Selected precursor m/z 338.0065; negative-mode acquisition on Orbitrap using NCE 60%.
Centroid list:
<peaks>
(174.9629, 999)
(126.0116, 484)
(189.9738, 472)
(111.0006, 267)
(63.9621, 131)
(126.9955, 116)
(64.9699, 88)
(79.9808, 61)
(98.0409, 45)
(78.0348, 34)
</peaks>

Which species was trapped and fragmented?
[M-H]-
Elemental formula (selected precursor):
C12H11ClF2NO4S-
Proposed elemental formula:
C12H12ClF2NO4S
Determine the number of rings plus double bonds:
6
Can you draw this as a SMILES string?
O=C(O)c1ccc(S(=O)(=O)NC2CCC(F)(F)C2)c(Cl)c1
